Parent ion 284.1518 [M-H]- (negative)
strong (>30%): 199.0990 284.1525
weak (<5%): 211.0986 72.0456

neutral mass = 285.1590
formula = C15H19N5O
smiles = CNC(=O)CCNc1nc(-c2ccncc2)nc(C)c1C
instrument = Bruker timsTOF Pro 2
collision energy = 20 eV
ccs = 172.4
